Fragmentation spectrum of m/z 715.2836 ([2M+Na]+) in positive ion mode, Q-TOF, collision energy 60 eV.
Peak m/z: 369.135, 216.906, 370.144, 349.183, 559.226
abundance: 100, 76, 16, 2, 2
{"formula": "C17H22N4O2S", "rdbe": "9"}
